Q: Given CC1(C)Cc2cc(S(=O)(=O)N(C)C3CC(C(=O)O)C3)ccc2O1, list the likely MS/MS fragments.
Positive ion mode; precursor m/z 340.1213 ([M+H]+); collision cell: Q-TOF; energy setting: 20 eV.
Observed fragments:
84.0814:2 112.0762:37 147.0811:5 163.0760:4 211.0431:100 322.1116:8 340.1224:10
CCS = 178.4
